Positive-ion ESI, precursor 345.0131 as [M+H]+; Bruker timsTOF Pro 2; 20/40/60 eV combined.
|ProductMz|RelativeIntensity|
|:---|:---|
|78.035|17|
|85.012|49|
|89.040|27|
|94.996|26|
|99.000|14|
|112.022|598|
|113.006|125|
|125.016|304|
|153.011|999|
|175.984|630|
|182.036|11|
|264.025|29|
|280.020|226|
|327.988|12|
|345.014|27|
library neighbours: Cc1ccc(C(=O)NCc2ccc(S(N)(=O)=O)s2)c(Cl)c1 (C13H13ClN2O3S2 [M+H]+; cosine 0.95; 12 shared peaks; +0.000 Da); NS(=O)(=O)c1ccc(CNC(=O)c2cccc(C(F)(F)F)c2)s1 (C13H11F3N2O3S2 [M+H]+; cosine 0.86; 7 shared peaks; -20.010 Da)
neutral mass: 344.0056
formula: C13H13ClN2O3S2
fragments: 175.984 C5H6NO2S2+; 112.022 C5H6NS+; 85.012 C4H5S+
smiles: c1cc(Cl)c(C)c(C(=O)NCc2ccc(S(N)(=O)=O)s2)c1
